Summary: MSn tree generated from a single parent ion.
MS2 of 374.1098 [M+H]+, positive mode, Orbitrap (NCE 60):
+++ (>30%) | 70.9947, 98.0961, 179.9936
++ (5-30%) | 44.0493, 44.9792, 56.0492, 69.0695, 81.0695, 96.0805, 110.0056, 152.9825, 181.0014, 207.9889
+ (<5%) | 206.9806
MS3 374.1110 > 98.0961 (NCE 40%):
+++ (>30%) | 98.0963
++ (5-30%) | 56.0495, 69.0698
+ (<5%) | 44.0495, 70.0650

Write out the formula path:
C17H20N5OS2+ -(C11H8N4OS2)-> C6H12N+
FORMULA: C17H19N5OS2
SMILES: O=C(Cc1csc(-c2cccs2)n1)N1CCC(Cn2ccnn2)CC1
